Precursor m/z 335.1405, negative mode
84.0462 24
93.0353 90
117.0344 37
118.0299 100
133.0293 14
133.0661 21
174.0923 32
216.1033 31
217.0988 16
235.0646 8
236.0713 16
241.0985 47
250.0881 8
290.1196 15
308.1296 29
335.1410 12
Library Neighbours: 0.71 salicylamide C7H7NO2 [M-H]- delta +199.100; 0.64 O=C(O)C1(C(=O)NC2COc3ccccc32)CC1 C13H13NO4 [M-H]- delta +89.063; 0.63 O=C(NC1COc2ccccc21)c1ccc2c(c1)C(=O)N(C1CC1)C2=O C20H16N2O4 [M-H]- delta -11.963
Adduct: [M-H]-
Candidate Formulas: C20H20N2O3 (+1.1 ppm), C12H24N4O5S (+3.1 ppm), C11H23F3N2O6 (-9.1 ppm), C15H18F2N6O (-9.6 ppm), C17H30Cl2S (+9.7 ppm); 53 CHNOPSFCl formulas within 10 ppm
Formula: C20H20N2O3
Smiles: O=C(NC1COc2ccccc21)c1cccc(CN2CCCC2=O)c1
Instrument: Bruker timsTOF Pro 2
Collision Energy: 40 eV
Ccs: 189.2
